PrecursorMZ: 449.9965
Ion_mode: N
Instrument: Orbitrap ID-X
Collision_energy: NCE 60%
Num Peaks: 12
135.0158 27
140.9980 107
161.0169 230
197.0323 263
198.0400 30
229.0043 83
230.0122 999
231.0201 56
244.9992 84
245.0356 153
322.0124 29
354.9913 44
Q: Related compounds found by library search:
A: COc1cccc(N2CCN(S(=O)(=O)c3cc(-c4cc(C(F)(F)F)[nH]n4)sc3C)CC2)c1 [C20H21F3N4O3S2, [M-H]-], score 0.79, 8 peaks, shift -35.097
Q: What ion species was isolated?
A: [M-H]-
Q: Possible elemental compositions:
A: C16H13ClF3N3O3S2 (-0.3 ppm), C15H15Cl2F4NO4S (+0.6 ppm), C27H8ClF2NS (+0.8 ppm), C9H16Cl2F4N5O3PS (+2.9 ppm); 177 CHNOPSFCl formulas within 5 ppm
Q: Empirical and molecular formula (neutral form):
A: C16H13ClF3N3O3S2
Q: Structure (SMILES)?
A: COc1ccc(Cl)cc1NS(=O)(=O)c1cc(-c2cc(C(F)(F)F)[nH]n2)sc1C
Q: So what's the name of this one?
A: N-(5-chloro-2-methoxyphenyl)-2-methyl-5-[5-(trifluoromethyl)-1H-pyrazol-3-yl]thiophene-3-sulfonamide
